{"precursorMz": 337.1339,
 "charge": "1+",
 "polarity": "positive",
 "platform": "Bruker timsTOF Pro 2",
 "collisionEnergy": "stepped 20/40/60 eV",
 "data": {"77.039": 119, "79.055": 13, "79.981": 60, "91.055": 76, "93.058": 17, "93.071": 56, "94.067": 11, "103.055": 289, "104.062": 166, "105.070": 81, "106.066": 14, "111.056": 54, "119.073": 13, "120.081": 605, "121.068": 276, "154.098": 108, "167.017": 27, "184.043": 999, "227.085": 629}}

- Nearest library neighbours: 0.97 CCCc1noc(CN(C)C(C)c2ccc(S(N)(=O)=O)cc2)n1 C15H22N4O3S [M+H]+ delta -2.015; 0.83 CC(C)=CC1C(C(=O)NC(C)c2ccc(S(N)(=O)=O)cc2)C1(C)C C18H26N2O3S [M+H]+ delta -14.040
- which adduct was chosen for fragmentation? [M+H]+
- Provide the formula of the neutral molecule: C15H20N4O3S
- Can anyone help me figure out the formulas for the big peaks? 227.085 C10H15N2O2S+; 184.043 C8H10NO2S+; 104.062 C8H8+; 103.055 C8H7+; 77.039 C6H5+
- Connectivity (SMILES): CC(c1ccc(S(N)(=O)=O)cc1)N(C)Cc1nc(C2CC2)no1
